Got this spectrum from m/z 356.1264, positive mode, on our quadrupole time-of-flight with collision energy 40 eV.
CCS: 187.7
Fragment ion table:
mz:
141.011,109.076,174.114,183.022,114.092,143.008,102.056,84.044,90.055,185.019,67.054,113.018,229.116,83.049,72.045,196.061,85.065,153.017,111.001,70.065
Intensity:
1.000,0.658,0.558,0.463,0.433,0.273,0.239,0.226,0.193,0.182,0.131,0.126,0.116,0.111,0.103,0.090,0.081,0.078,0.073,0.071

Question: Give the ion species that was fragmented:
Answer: [M+H]+
Question: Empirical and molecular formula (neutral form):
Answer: C17H22ClNO5
Question: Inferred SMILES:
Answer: O=C(O)CCN(C(=O)CCOc1ccc(Cl)cc1)C1CCOCC1
Question: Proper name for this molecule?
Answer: 3-[3-(4-chlorophenoxy)-N-(oxan-4-yl)propanamido]propanoic acid
